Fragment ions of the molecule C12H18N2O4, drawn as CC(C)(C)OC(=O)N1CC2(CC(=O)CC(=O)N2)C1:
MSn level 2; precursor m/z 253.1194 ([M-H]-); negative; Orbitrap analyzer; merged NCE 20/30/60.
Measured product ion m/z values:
253.1193:100[C12H17N2O4-] 41.9980:58[CNO-] 124.0397:20[C6H6NO2-] 153.0661:13[C7H9N2O2-] 136.0397:8[C7H6NO2-] 179.0455:7[C8H7N2O3-] 197.0560:5[C8H9N2O4-] 57.0340:4[C3H5O-]
